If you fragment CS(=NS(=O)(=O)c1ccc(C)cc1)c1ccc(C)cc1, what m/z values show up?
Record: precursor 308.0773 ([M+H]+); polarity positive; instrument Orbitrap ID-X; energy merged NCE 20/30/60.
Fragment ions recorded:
tall, > 30 %: 308.0775 / 138.0494 / 91.0540
medium, 5–30 %: 123.0261
short, ≤ 5 %: 153.0604 / 152.0525 / 137.0417 / 92.0618
